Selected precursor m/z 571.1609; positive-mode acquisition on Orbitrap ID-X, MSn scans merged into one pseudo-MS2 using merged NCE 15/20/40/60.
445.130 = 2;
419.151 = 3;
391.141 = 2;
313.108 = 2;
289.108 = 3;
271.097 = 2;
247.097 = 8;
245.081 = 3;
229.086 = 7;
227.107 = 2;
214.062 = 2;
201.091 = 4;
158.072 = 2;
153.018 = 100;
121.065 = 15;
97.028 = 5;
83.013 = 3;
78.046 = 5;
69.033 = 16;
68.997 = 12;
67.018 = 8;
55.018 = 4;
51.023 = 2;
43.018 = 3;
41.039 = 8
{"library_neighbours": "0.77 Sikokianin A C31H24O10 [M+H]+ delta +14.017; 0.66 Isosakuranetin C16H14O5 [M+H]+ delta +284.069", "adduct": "[M+H]+", "formula": "C32H26O10", "smiles": "COc1ccc(C2Oc3cc(O)cc(O)c3C(=O)C2C2C(=O)c3c(O)cc(O)cc3OC2c2ccc(OC)cc2)cc1", "name": "(-)-CHAMAEJASMENIN B", "main_family": "Thymelaeaceae"}
